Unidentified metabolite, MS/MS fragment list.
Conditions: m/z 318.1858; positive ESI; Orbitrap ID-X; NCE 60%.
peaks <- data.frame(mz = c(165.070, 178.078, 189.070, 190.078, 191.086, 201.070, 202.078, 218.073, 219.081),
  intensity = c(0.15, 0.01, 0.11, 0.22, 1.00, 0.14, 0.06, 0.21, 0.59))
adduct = [M+H]+
neutral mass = 317.1780
precursor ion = C22H24NO+
fragments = 219.081 C16H11O+; 218.073 C16H10O+; 191.086 C15H11+; 190.078 C15H10+; 165.070 C13H9+
formula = C22H23NO
rdbe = 12
class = Benzenoids > Indanes > Indanones
groups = ketone, secondary amine, benzene ring
smiles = O=C1C(=Cc2ccccc2)C(NC2CCCCC2)c2ccccc21
name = (E/Z)-BCI
